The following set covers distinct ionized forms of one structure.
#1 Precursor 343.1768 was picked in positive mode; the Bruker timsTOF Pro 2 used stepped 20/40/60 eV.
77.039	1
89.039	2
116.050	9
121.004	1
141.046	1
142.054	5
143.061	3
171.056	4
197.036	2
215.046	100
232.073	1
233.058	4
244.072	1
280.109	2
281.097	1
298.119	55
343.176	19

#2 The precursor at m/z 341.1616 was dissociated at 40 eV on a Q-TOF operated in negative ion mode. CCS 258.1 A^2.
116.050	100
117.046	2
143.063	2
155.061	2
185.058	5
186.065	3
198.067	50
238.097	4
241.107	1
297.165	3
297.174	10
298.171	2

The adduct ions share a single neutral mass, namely 342.1695 from 343.1768 as [M+H]+; 342.1689 from 341.1616 as [M-H]-.
formula	C18H22N4O3
fragments	from the [M+H]+ precursor, 298.119 C16H16N3O3+; 215.046 C11H7N2O3+; 171.056 C10H7N2O+; 142.054 C9H6N2+
smiles	CN(C)C(CNC(=O)c1cc(C(=O)O)n(-c2ccccc2)n1)C1CC1
